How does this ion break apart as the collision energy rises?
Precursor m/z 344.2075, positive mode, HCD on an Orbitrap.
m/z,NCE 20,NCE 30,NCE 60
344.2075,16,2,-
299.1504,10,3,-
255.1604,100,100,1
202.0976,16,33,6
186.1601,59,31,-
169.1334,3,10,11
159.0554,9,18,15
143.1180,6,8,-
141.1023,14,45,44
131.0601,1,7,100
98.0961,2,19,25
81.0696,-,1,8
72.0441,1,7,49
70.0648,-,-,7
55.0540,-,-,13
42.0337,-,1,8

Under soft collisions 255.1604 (C15H19N4+) leads; under hard collisions 131.0601 (C8H7N2+) leads.
Adduct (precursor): [M+H]+
Dominant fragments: 255.1604 C15H19N4+; 202.0976 C11H12N3O+; 186.1601 C9H20N3O+; 169.1334 C9H17N2O+; 159.0554 C9H7N2O+; 141.1023 C7H13N2O+; 131.0601 C8H7N2+; 98.0961 C6H12N+
From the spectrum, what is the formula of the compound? C18H25N5O2
Assigned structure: CN(C)C(=O)N1CCN(C(=O)Cc2[nH]nc3ccccc23)C(C)(C)C1
